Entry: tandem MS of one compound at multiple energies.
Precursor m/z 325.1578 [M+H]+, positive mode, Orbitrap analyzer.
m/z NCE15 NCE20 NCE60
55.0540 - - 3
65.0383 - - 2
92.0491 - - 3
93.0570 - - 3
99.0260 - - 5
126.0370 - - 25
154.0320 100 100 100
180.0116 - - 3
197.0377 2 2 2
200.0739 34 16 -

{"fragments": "200.0739 C9H14NO2S+; 154.0320 C7H8NOS+; 126.0370 C6H8NS+", "formula": "C16H24N2O3S", "name": "ethyl 2-{[(cyclohexylamino)carbonyl]amino}-4,5-dimethyl-3-thiophenecarboxylate", "smiles": "c1(C(=O)OCC)c(NC(=O)NC2CCCCC2)sc(C)c1C"}
